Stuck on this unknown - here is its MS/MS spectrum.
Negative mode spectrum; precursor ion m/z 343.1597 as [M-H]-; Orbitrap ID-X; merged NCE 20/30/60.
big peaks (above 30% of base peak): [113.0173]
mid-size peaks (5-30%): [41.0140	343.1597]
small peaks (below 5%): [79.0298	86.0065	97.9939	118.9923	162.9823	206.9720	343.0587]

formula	C18H24N4OS
smiles	Cc1cnc(NC(=O)NC2CCN(CCc3ccccc3)CC2)s1
